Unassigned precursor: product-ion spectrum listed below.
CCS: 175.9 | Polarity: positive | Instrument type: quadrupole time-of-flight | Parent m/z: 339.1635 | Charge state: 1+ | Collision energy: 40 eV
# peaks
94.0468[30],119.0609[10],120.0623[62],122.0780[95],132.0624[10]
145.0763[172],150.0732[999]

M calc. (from [M+H]+): 339.1635 - 1.0073 = 338.1562 Da
Of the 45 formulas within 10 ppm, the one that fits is C16H20F2N4O2 (+2.3 ppm, RDBE 8).
Observed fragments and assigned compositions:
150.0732 C6H10F2NO+, loss of C10H11N3O
145.0763 C9H9N2+, loss of C7H12F2N2O2
122.0780 C5H10F2N+, loss of C11H11N3O2
120.0623 C5H8F2N+, loss of C11H13N3O2
94.0468 C3H6F2N+, loss of C13H15N3O2
Matched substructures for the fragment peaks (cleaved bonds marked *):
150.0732 *C1COCCN1CC(F)F
145.0763 *Cc1cn2cccc(C)c2n1
94.0468 *CN(*)CC(F)F
The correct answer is 4-(2,2-difluoroethyl)-N-({8-methylimidazo[1,2-a]pyridin-2-yl}methyl)morpholine-3-carboxamide, C16H20F2N4O2, SMILES Cc1cccn2cc(CNC(=O)C3COCCN3CC(F)F)nc12.
Stereo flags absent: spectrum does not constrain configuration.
